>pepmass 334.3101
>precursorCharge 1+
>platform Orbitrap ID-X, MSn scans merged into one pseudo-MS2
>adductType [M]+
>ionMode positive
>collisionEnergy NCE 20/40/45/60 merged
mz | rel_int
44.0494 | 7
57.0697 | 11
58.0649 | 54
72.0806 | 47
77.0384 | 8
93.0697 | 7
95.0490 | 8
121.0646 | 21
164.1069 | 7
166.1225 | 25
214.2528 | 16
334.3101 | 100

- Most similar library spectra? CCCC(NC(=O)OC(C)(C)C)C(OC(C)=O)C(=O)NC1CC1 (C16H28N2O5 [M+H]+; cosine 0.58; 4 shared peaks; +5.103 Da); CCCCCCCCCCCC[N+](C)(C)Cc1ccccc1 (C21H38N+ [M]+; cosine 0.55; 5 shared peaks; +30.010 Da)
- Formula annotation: C22H40NO+
- Are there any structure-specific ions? 77.0384 = phenyl, 58.0649 = dimethyliminium, 57.0697 = butyl cation
- Which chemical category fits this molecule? Phenol ethers
- Annotation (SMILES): c1cccc(OCC[N+](C)(C)CCCCCCCCCCCC)c1
- What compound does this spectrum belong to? Domiphen
